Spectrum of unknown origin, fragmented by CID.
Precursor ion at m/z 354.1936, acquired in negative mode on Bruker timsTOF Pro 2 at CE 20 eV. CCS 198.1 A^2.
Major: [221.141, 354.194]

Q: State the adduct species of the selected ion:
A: [M-H]-
Q: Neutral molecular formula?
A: C19H25N5O2
Q: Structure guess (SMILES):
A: O(C)Cc1n[nH]c(C2CN(C(=O)c3cc[nH]c3C3CC3)CC2C2CC2)n1
